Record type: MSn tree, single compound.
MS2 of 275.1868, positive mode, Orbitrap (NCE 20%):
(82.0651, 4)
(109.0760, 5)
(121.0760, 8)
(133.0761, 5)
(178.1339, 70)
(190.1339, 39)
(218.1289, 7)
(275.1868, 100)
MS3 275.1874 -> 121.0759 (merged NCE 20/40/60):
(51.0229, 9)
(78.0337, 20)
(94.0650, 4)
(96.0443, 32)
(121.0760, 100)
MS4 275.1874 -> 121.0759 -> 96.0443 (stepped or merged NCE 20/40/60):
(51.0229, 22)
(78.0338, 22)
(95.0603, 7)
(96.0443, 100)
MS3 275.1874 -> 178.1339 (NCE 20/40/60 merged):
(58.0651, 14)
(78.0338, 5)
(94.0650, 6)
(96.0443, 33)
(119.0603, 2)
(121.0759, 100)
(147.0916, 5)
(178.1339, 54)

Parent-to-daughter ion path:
C15H23N4O+ -(C8H14N2O)-> C7H9N2+
C15H23N4O+ -(C5H7NO)-> C10H16N3+
PRECURSOR_TYPE: [M+H]+. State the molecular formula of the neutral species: C15H22N4O. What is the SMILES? CN1CCN(c2ncccc2CNC(=O)C2CC2)CC1.
